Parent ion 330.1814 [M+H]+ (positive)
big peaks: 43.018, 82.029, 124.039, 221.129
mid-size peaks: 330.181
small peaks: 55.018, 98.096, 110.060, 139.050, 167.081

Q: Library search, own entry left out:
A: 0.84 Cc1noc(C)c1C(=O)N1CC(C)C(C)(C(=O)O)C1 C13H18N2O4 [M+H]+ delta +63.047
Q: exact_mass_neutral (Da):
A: 329.1739
Q: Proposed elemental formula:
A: C18H23N3O3
Q: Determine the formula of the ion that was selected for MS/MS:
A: C18H24N3O3+
Q: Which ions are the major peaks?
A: 221.129 C12H17N2O2+; 124.039 C6H6NO2+; 98.096 C6H12N+; 82.029 C4H4NO+; 43.018 C2H3O+
Q: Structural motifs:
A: amide; pyridine; piperidine
Q: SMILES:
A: C1C(COc2ccnc(C)c2)CCCN1C(=O)c1c(C)noc1C
Q: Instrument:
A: Orbitrap ID-X, MSn scans merged into one pseudo-MS2
Q: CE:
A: NCE 15/20/40/60 merged
